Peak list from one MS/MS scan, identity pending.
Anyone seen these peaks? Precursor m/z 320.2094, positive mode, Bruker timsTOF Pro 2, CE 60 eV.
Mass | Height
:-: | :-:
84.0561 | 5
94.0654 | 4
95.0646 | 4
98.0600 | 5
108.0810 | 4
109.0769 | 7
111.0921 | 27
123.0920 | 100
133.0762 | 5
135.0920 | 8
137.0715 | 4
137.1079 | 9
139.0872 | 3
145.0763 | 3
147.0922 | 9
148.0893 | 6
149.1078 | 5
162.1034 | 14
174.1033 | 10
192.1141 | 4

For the [M+H]+ case the neutral comes to 320.2094 - 1.0073 = 319.2021 Da.
How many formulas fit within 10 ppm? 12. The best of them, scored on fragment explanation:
C14H30N3O3P -1.1 ppm, 72%
C16H25N5O2 +4.1 ppm, 95%
C11H26ClN9 +6.7 ppm, 69%
C11H23F2N9 -7.3 ppm, 69%
C21H25N3 -8.5 ppm, 86%
m/z 148.0893: C8H10N3+ (C16H25N5O2); unassigned (C21H25N3).
The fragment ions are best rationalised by C16H25N5O2 (delta +4.1 ppm, RDBE 7).
MS2 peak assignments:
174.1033 C10H12N3+, loss of C6H14N2O2
162.1034 C9H12N3+, loss of C7H14N2O2
137.1079 C8H13N2+, loss of C8H13N3O2
123.0920 C7H11N2+, loss of C9H15N3O2
111.0921 C6H11N2+, loss of C10H15N3O2
Matched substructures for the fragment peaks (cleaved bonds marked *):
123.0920 *C(*)c1c(C)nn(C)c1C
111.0921 *c1c(C)nn(C)c1C
Conclusion: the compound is CCCc1nc(CNC2CCOC2c2c(C)nn(C)c2C)no1, formula C16H25N5O2.
